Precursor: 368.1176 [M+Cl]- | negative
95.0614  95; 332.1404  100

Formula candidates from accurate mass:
C11H21FN7O2P (+1.1 ppm), C20H19N3O2 (+1.4 ppm), C10H26ClFN5O2P (-4.4 ppm); 25 CHNOPSFCl formulas within 5 ppm
Determine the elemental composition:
C20H19N3O2
Neutral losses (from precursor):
ClH (hydrogen chloride) to 332.1404
Which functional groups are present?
amide, benzene ring, pyrazole
Can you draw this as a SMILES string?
Cc1cccc(C(=O)Nc2ccc(C(=O)n3nc(C)cc3C)cc2)c1
Instrument:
Orbitrap ID-X
Energy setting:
merged NCE 15/20/60
